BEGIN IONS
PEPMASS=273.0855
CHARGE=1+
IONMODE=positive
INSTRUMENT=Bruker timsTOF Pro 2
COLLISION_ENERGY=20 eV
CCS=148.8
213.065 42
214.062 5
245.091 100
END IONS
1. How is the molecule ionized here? [M+H-NH3]+
2. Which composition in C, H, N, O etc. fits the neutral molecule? C12H14F3N3O2
3. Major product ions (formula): 245.091 C11H12F3N2O+
4. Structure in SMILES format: COC1CC(C(N)=O)N(c2cc(C(F)(F)F)ccn2)C1
